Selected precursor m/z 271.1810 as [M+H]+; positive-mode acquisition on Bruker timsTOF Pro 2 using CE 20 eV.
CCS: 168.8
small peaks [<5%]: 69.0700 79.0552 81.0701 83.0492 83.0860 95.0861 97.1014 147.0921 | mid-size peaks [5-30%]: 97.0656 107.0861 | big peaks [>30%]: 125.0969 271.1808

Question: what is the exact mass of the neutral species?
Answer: 270.1732
Question: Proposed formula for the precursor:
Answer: C17H23N2O+
Question: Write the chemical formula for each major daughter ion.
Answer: 125.0969 C8H13O+; 107.0861 C8H11+; 97.0656 C6H9O+; 95.0861 C7H11+
Question: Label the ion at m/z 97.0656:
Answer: C6H9O+
Question: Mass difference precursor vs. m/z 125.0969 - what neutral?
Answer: C9H10N2
Question: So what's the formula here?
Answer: C17H22N2O
Question: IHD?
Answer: 8
Question: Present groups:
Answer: tertiary amine; nitrile; benzene ring
Question: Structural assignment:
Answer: N(C)(Cc1ccc(C#N)cc1)C1C2CCOC2C1(C)C
Question: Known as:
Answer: 4-[({7,7-dimethyl-2-oxabicyclo[3.2.0]heptan-6-yl}(methyl)amino)methyl]benzonitrile
